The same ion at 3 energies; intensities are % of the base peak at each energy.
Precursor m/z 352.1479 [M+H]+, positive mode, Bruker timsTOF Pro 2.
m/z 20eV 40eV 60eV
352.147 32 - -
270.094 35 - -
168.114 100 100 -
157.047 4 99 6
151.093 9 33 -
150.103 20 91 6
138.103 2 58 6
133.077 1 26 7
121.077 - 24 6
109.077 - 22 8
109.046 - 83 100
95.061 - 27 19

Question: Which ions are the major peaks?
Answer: 270.094 C13H14F2NO3+, 157.047 C8H7F2O+, 109.077 C6H9N2+
Question: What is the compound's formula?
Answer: C17H19F2N3O3
Question: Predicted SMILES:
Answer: Cn1cc(C2OCCC2NC(=O)Cc2ccccc2OC(F)F)cn1
